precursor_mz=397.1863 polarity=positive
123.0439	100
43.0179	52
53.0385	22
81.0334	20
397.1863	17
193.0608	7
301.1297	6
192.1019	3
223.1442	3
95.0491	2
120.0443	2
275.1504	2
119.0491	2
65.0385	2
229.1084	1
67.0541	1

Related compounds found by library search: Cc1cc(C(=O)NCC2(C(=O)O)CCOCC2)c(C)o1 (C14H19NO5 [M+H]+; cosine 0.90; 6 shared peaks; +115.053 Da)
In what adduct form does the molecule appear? [M+H]+
What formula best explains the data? C21H24N4O4
What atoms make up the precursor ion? C21H25N4O4+
Assigned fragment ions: 123.0439 C7H7O2+, 53.0385 C4H5+, 43.0179 C2H3O+
So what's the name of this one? N-[1-(2,5-dimethylfuran-3-carbonyl)pyrrolidin-3-yl]-N-methyl-3-(5-methylfuran-2-yl)-1H-pyrazole-5-carboxamide
Best-matching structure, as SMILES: Cc1ccc(-c2cc(C(=O)N(C)C3CCN(C(=O)c4cc(C)oc4C)C3)[nH]n2)o1
Instrument: Orbitrap ID-X, MSn scans merged into one pseudo-MS2
Energy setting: merged NCE 20/30/40/60
